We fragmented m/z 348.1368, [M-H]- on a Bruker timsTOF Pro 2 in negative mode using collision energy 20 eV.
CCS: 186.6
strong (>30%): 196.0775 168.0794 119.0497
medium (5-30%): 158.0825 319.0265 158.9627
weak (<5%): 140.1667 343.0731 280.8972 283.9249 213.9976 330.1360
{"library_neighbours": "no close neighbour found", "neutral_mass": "349.1438", "formula": "C17H20FN3O4", "fragments": "196.0775 C10H11FNO2-; 158.0825 C7H12NO3-; 119.0497 C8H7O-", "rdbe": "9", "smiles": "COc1ccc(CCC(=O)NC2COCC2Oc2cn[nH]c2)cc1F"}
